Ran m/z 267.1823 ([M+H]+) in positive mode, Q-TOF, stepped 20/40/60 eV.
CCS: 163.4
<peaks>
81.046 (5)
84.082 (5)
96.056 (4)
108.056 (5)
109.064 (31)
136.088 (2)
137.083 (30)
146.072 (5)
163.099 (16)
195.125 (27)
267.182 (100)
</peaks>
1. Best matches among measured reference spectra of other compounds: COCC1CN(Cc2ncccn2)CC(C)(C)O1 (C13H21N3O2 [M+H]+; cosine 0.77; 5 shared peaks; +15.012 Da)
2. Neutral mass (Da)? 266.1743
3. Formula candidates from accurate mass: C13H22N4O2 (+2.8 ppm), C12H27ClN2O2 (-4.1 ppm), C10H26N4O2S (-9.9 ppm); 7 CHNOPSFCl formulas within 10 ppm
4. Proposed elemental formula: C13H22N4O2
5. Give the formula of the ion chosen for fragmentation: C13H23N4O2+
6. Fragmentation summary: 195.125 C9H15N4O+; 163.099 C8H11N4+; 137.083 C6H9N4+; 109.064 C7H9O+; 84.082 C5H10N+
7. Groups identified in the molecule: methoxy; tertiary amine; morpholine; pyrimidine
8. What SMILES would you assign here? COCC1CN(Cc2nccc(N)n2)CC(C)(C)O1
